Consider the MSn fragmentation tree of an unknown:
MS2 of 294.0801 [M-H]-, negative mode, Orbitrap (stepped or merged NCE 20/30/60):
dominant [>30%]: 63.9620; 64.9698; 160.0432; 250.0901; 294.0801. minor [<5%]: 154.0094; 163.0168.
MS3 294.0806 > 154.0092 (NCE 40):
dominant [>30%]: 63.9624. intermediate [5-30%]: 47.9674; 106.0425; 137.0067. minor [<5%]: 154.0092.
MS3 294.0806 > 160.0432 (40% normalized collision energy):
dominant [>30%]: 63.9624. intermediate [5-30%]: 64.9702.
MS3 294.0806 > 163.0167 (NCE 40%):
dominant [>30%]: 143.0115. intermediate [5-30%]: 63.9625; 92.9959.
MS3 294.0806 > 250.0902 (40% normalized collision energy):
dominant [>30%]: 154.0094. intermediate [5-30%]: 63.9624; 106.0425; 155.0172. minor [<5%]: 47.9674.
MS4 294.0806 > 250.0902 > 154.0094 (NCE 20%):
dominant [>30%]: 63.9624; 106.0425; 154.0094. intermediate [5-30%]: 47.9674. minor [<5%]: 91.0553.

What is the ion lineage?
C14H16NO4S- -(C7H10NO2)-> C7H6O2S-
C14H16NO4S- -(C8H6O2)-> C6H10NO2S-
C14H16NO4S- -(CO2)-> C13H16NO2S- -(C6H10N)-> C7H6O2S-
- What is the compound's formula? C14H17NO4S
- Can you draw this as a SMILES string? Cc1ccc(S(=O)(=O)N2CC3CCC2C3)cc1C(=O)O
